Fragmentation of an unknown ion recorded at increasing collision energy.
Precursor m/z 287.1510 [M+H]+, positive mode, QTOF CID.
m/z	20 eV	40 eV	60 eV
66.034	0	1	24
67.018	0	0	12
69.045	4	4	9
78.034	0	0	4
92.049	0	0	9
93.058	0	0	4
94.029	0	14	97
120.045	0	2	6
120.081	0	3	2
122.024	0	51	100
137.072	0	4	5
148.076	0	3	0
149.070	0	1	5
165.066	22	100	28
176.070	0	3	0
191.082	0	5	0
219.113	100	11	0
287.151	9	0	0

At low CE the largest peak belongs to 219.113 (C12H15N2O2+); by high CE, 122.024 (C6H4NO2+) is largest.
FORMULA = C15H18N4O2
SMILES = O=C(NCCn1ccnc1)c1ccnc(OC2CCC2)c1
